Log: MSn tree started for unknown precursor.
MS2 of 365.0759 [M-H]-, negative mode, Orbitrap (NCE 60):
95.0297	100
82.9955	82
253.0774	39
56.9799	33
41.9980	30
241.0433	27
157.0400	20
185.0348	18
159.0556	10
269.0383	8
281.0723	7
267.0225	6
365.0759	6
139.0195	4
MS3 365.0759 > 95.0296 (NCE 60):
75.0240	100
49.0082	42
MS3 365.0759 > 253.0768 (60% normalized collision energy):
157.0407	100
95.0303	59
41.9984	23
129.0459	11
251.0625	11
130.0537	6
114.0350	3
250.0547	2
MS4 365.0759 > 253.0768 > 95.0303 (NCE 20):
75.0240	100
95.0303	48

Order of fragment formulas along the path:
C20H14FN2O2S- -(C14H10N2O2S)-> C6H4F-
Anyone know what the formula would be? C20H15FN2O2S. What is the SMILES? O=C(Nc1ccc2c(c1)N(C(=O)c1cccs1)CC2)c1ccc(F)cc1.
